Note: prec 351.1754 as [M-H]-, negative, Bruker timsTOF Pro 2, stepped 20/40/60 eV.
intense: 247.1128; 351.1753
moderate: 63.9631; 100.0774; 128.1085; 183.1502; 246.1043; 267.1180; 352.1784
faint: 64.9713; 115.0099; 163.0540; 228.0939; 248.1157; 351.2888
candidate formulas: C26H24O (-0.1 ppm), C18H28N2O3S (+1.7 ppm), C16H30FO5P (+3.4 ppm), C18H25FN2O4 (+8.1 ppm); 46 CHNOPSFCl formulas within 10 ppm
formula: C18H28N2O3S
fragments: 267.1180 C13H19N2O2S-; 246.1043 C10H18N2O3S-; 228.0939 C10H16N2O2S-; 183.1502 C10H19N2O-; 128.1085 C7H14NO-; 115.0099 C4H5NOS-; 100.0774 C5H10NO-; 63.9631 O2S-
smiles: Cc1ccccc1CS(=O)(=O)NC1CCN(C(=O)CC(C)C)CC1
name: N-[1-(3-methylbutanoyl)piperidin-4-yl]-1-(2-methylphenyl)methanesulfonamide
